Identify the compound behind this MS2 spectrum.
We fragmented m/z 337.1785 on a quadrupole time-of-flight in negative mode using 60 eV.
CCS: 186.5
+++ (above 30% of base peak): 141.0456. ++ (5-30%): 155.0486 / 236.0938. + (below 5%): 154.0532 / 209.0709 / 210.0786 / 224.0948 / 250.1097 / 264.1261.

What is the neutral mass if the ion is [M-H]-? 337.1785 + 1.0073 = 338.1858 Da.
Only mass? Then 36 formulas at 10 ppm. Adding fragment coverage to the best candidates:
C18H22N6O +0.8 ppm, 100%
C15H23FN6O2 -2.6 ppm, 87%
C16H27N4O2P -4.1 ppm, 98%
C18H27FN2OS +8.8 ppm, 88%
Selected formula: C18H22N6O (error +0.8 ppm, RDBE 11).
Peak-by-peak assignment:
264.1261 C15H14N5-, loss of C3H7NO
250.1097 C14H12N5-, loss of C4H9NO
236.0938 C13H10N5-, loss of C5H11NO
224.0948 C12H10N5-, loss of C6H11NO
210.0786 C11H8N5-, loss of C7H13NO
Record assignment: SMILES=c1cccc2c(-c3nnc(N4CCCC(CC(N)=O)C4)n3C)c[nH]c12; formula=C18H22N6O
